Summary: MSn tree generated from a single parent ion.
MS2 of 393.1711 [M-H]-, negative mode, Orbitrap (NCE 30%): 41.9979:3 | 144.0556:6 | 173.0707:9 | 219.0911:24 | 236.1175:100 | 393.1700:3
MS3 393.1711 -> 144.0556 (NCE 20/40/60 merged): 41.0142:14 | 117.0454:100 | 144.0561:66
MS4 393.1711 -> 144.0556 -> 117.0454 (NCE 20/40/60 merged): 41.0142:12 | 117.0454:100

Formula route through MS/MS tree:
C25H21N4O- -(C17H15NO)-> C8H6N3- -(CHN)-> C7H5N2-
FORMULA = C25H22N4O
SMILES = O=C(Cn1ccc2ccccc21)NC(Cc1ccccc1)c1nc2ccccc2[nH]1
